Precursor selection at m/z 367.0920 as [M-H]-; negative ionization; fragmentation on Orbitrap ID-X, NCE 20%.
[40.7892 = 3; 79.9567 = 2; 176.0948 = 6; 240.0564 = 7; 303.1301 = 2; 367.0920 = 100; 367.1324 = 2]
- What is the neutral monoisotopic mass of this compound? 368.1006
- Which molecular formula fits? C17H18F2N2O3S
- What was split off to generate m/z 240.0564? C7H5F2
- Best-matching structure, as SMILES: CN(C)C(=O)Cc1ccc(NS(=O)(=O)Cc2cc(F)cc(F)c2)cc1
